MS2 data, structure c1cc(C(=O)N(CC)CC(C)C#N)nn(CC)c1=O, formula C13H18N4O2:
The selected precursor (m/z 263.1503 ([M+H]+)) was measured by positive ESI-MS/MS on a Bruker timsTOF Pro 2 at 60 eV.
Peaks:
95.024|100 <C4H3N2O+>
95.013|62
67.030|32 <C3H3N2+>
123.019|32 <C5H3N2O2+>
67.018|21 <C4H3O+>
122.035|12
69.009|10
95.061|8 <C5H7N2+>
68.014|7 <C3H2NO+>
80.013|6 <C4H2NO+>
68.050|5 <C4H6N+>
111.056|5 <C5H7N2O+>
66.010|5
84.045|5 <C4H6NO+>
97.041|5 <C4H5N2O+>
123.057|4 <C6H7N2O+>
